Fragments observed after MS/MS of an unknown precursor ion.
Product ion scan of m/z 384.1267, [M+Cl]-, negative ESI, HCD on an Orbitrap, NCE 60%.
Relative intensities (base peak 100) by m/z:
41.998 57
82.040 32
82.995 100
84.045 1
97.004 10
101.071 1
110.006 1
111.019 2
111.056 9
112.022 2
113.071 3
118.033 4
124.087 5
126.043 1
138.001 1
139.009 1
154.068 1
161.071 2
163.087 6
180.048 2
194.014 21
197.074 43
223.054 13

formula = C16H23N5O2S
smiles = CCCn1nccc1NC(=O)NC(CC)C(=O)NCc1cccs1
